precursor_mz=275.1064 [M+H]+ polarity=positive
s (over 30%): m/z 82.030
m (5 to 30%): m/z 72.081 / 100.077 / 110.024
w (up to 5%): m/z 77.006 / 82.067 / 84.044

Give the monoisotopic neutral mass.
274.0987
So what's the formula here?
C11H18N2O4S
Note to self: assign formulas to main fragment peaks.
100.077 C5H10NO+; 82.030 C4H4NO+; 72.081 C4H10N+
Molecular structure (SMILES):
CCS(=O)(=O)CC(C)N(C)C(=O)c1cc(C)no1
Instrument:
Bruker timsTOF Pro 2
Energy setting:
60 eV
Collision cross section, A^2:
155.8
